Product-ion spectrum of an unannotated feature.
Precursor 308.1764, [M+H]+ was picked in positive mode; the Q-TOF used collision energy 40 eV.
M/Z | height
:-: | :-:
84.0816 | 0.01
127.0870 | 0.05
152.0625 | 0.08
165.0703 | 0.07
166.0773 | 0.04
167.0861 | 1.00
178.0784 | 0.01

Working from [M+H]+: M = 308.1764 - 1.0073 = 307.1691 Da.
Only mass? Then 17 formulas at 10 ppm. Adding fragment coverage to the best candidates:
C19H21N3O +2.2 ppm, 96%
C9H19F2N9O +3.5 ppm, 89%
C12H18FN9 +7.2 ppm, 92%
C12H26N3O4P +9.9 ppm, 83%
Result: C19H21N3O explains the most MS/MS signal at +2.2 ppm, RDBE 11.
Major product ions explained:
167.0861 C13H11+, loss of C6H11N3O
166.0773 C13H10+, loss of C6H12N3O
165.0703 C13H9+, loss of C6H13N3O
152.0625 C12H8+, loss of C7H14N3O
127.0870 C6H11N2O+, loss of C13H11N
Each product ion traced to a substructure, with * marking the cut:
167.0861 *Cc1cccc(-c2ccccc2)c1
166.0773 *Cc1cccc(-c2ccccc2)c1
165.0703 *Cc1cccc(-c2ccccc2)c1
152.0625 *c1cccc(-c2ccccc2)c1
These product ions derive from O=C1NCCN1C1CN(Cc2cccc(-c3ccccc3)c2)C1, molecular formula C19H21N3O.
